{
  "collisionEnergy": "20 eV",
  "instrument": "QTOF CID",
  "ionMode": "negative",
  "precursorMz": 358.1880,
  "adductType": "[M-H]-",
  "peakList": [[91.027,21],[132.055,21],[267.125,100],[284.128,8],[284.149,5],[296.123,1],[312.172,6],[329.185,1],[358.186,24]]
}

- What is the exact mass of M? 359.1957
- Neutral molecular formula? C18H25N5O3
- Which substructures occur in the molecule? amide; methoxy; pyrrolidine; pyrazole
- Suggested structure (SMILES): COC1CC(c2nnc(C)o2)N(C(=O)c2cc(C3CCCCC3)n[nH]2)C1
